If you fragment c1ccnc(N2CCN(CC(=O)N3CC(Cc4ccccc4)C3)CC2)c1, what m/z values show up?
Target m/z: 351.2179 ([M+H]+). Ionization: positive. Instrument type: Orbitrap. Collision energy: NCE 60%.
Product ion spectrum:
56.049  4 = C3H6N+ | 82.065  12 = C5H8N+ | 95.060  7 = C5H7N2+ | 96.044  10 = C5H6NO+ | 119.060  6 = C7H7N2+
121.076  100 = C7H9N2+ | 147.091  62 = C9H11N2+ | 176.118  4 = C10H14N3+
